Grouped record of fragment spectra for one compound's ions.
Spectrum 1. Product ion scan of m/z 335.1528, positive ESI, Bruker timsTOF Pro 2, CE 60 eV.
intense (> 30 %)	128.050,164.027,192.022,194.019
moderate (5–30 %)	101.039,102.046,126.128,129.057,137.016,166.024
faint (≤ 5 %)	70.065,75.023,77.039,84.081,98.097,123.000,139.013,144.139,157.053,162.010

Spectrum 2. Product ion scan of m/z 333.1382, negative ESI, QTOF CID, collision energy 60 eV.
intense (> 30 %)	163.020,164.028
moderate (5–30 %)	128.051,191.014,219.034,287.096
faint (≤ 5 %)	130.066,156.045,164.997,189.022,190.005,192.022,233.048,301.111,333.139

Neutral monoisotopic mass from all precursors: 334.1455 from 335.1528 as [M+H]+, 334.1455 from 333.1382 as [M-H]-.
{"formula": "C18H23ClN2O2", "fragments": "from the [M-H]- precursor, 287.096 C16H16ClN2O-; 233.048 C12H10ClN2O-; 219.034 C11H8ClN2O-; 164.028 C9H7ClN-; 128.051 C9H6N-", "name": "[1-(5-chloro-2-methyl-1H-indole-3-carbonyl)-3-ethylpiperidin-3-yl]methanol", "smiles": "CCC1(CO)CCCN(C(=O)c2c(C)[nH]c3ccc(Cl)cc23)C1"}
